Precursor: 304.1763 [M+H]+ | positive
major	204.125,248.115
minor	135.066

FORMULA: C15H21N5O2
FRAGMENTS: 248.115 C11H14N5O2+; 204.125 C10H14N5+; 135.066 C6H7N4+
GROUPS: carbamate, piperazine, pyrimidine
SMILES: C1CN(c2ncnc3cc[nH]c23)CCN1C(=O)OC(C)(C)C
INSTRUMENT: Orbitrap ID-X
COLLISION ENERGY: 30% (normalized)
